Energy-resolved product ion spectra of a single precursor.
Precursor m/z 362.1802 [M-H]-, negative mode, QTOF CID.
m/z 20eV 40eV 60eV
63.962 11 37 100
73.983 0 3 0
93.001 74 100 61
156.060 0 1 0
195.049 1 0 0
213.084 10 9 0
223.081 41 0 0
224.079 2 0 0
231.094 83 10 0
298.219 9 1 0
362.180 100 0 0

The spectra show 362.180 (C20H28NO3S-) as the strongest signal at low energy, with 63.962 (O2S-) taking its place at high energy.
1. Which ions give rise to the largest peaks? 231.094 C10H17NO3S-; 223.081 C12H15O2S-; 213.084 C10H15NO2S-; 93.001 C2H5O2S-; 63.962 O2S-
2. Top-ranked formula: C20H29NO3S
3. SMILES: CC1CCCCC1NC(=O)C(C)S(=O)(=O)Cc1ccccc1C1CC1
4. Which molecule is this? 2-[(2-cyclopropylphenyl)methanesulfonyl]-N-(2-methylcyclohexyl)propanamide
